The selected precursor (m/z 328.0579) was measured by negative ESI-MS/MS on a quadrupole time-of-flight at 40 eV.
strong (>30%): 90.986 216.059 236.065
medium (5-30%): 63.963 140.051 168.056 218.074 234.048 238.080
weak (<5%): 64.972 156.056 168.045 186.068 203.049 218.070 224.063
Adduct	[M-H]-
Formula	C13H13F2N3O3S
Smiles	O=S1(=O)CCc2nnc(-c3cccc(OC(F)F)c3)n2CC1
